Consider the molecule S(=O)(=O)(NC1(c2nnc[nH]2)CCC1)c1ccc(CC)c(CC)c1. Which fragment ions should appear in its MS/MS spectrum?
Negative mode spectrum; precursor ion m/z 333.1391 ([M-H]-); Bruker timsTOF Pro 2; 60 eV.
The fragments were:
mz,intensity,formula
77.9652,8,NO2S-
78.9734,37,HNO2S-
79.9815,54,H2NO2S-
93.0209,39,C3HN4-
105.0330,6,
108.0453,3,
120.0564,63,C6H6N3-
132.0807,11,
134.0738,2,
148.1135,64,
149.0973,6,
157.0764,2,
158.0854,3,
169.0196,12,C5H5N4OS-
173.1086,5,
182.0288,2,C8H8NO2S-
196.0439,95,C9H10NO2S-
197.0522,37,
212.0757,100,C10H14NO2S-
